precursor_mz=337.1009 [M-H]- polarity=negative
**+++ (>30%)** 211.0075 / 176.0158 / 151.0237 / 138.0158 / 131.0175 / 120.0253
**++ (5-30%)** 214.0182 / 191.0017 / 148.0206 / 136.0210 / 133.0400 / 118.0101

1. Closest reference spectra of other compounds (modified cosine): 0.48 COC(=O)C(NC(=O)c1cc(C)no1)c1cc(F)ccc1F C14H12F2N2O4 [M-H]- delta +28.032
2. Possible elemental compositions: C16H16F2N2O4 (+1.1 ppm), C27H14 (-4.1 ppm), C8H21ClF2N6O2S (-6.4 ppm), C11H22F4N2OS2 (-8.3 ppm); 82 CHNOPSFCl formulas within 10 ppm
3. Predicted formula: C16H16F2N2O4
4. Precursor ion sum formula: C16H15F2N2O4-
5. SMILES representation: COC(=O)C(NC(=O)c1cc(C(C)C)no1)c1ccc(F)cc1F
6. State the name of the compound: methyl 2-(2,4-difluorophenyl)-2-{[3-(propan-2-yl)-1,2-oxazol-5-yl]formamido}acetate
7. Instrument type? Bruker timsTOF Pro 2
8. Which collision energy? 40 eV
9. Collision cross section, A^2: 183.7
